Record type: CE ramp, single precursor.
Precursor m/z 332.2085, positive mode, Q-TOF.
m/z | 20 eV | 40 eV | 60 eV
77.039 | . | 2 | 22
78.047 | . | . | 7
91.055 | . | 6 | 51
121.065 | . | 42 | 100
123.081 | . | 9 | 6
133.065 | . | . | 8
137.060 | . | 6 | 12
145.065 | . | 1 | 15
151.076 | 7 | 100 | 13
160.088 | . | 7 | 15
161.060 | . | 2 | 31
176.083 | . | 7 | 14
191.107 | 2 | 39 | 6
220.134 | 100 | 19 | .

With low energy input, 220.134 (C13H18NO2+) is the prominent product ion; with high energy input, 121.065 (C8H9O+) is.
ADDUCT	[M+H]+
FORMULA	C17H25N5O2
SMILES	C(C)Cn1nnnc1CN1CCCC1c1cc(OC)ccc1OC
